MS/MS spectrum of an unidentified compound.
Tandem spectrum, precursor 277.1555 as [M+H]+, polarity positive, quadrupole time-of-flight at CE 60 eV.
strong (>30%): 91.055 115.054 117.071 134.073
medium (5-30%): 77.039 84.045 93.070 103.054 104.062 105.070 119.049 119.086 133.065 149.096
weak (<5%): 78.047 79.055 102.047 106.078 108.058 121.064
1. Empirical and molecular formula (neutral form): C15H20N2O3
2. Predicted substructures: amide, lactam, methoxy, benzene ring
3. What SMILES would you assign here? COc1cc(CCNC(=O)C2CCC(=O)N2)ccc1C
